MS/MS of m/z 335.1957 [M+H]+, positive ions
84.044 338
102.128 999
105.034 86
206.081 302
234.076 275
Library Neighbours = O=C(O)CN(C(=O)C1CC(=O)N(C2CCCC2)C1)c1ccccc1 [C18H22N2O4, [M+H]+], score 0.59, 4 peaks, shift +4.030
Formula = C18H26N2O4
Precursor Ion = C18H27N2O4+
Name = proglumide
Smiles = CCCN(CCC)C(=O)C(CCC(=O)O)NC(=O)c1ccccc1
Instrument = Orbitrap ID-X
Collision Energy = NCE 20%
